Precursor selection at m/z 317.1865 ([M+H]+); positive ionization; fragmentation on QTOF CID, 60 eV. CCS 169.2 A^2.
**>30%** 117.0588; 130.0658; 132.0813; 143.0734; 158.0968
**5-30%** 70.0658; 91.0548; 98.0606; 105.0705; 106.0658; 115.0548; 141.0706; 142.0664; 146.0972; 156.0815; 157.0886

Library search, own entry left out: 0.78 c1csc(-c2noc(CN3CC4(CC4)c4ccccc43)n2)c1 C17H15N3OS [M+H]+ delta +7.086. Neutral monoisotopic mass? 316.1787. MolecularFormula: C18H24N2O3. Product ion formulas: 158.0968 C11H12N+, 157.0886 C11H11N+, 143.0734 C10H9N+, 132.0813 C9H10N+, 130.0658 C9H8N+, 117.0588 C8H7N+, 115.0548 C9H7+, 91.0548 C7H7+. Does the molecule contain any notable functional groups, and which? amide, lactam, benzene ring. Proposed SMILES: CCOCC(=O)N1CC(CCN2CCCC2=O)c2ccccc21.
